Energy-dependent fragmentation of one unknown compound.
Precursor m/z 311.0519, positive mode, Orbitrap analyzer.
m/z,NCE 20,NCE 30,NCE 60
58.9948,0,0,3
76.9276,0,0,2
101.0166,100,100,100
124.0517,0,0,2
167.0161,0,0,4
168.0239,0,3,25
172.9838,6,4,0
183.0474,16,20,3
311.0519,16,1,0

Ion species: [M+H]+. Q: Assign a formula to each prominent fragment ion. 183.0474 C9H11O2S+; 168.0239 C8H8O2S+; 101.0166 C3H5N2S+. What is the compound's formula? C13H14N2O3S2. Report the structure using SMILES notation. COc1cccc(SCC(=O)Nc2nccs2)c1OC.
